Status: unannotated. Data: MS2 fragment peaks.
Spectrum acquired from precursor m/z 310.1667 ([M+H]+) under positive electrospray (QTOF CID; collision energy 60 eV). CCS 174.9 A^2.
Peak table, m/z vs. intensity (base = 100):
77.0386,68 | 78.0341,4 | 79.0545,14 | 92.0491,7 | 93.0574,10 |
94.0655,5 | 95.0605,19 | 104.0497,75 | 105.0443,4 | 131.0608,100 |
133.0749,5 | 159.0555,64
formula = C17H19N5O
smiles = Cc1ccn2cc(C(=O)N3CCCC3c3cnn(C)c3)nc2c1
